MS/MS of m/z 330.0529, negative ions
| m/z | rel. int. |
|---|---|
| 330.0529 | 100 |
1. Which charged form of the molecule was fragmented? [M-H]-
2. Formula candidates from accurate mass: C13H12F3N3O2S (-0.2 ppm), C9H16Cl2FN5O3 (-3.8 ppm), C16H6FN7O (-4.9 ppm); 40 CHNOPSFCl formulas within 5 ppm
3. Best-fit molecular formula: C13H12F3N3O2S
4. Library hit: 3,4-Diamino-N-(3-trifluoromethylphenyl)-benzenesulfonamide
5. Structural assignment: Nc1ccc(S(=O)(=O)Nc2cccc(C(F)(F)F)c2)cc1N
6. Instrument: Orbitrap ID-X
7. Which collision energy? 20% (normalized)
